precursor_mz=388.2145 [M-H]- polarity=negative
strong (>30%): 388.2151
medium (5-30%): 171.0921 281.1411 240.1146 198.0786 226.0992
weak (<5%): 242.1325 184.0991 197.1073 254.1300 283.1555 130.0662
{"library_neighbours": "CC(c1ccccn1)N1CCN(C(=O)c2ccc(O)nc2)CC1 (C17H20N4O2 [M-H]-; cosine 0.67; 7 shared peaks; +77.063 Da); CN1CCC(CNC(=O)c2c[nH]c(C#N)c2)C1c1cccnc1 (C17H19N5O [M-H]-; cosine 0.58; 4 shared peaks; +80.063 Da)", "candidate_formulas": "C23H27N5O (+0.6 ppm), C22H32ClN3O (-4.1 ppm), C13H30F3N7OS (+8.5 ppm); 45 CHNOPSFCl formulas within 10 ppm", "formula": "C23H27N5O", "fragments": "281.1411 C16H17N4O-, 240.1146 C14H14N3O-, 226.0992 C13H12N3O-, 171.0921 C11H11N2-", "groups": "amide, tertiary amine, benzene ring, pyridine, piperazine, pyrazole", "smiles": "n1ccccc1C(C)N1CCN(C(=O)c2cc(-c3ccc(C)c(C)c3)n[nH]2)CC1", "name": "1-[3-(3,4-dimethylphenyl)-1H-pyrazole-5-carbonyl]-4-[1-(pyridin-2-yl)ethyl]piperazine", "instrument": "Bruker timsTOF Pro 2", "collision_energy": "40 eV", "ccs": "215.3"}
